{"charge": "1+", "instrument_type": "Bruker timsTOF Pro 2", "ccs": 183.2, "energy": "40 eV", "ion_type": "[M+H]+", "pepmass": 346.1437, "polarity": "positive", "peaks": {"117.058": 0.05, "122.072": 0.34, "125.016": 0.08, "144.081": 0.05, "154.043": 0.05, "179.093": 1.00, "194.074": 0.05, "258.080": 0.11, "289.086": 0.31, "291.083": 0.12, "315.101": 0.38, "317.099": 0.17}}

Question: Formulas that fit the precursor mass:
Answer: C17H20ClN5O (+2.3 ppm), C9H24ClN7O3S (+4.2 ppm), C14H30Cl2NO2P (-7.8 ppm), C10H19N9O3S (+9.5 ppm); 63 CHNOPSFCl formulas within 10 ppm
Question: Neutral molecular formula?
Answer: C17H20ClN5O
Question: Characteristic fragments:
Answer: 125.016 = chlorobenzyl
Question: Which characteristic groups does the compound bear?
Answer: amide, tertiary amine, benzene ring, piperazine, aryl chloride
Question: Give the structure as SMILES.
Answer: c1cc(N2CCN(C)C(c3ccccc3Cl)C2)nnc1C(=O)NC
